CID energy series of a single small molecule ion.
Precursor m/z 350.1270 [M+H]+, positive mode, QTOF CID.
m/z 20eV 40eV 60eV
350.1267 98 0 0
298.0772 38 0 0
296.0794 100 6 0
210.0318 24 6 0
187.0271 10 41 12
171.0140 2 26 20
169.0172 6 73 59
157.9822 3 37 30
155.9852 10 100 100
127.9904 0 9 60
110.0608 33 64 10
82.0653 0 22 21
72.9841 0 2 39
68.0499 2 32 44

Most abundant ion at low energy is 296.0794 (C13H15ClN3O3+); at high energy it is 155.9852 (C6H3ClNO2+).
fragments	296.0794 C13H15ClN3O3+; 210.0318 C10H9ClNO2+; 187.0271 C7H8ClN2O2+; 169.0172 C7H6ClN2O+; 155.9852 C6H3ClNO2+; 127.9904 C5H3ClNO+; 110.0608 C6H8NO+; 82.0653 C5H8N+
formula	C17H20ClN3O3
smiles	CN(Cc1c(C)noc1C)C(=O)c1cnc(OCC2CC2)c(Cl)c1
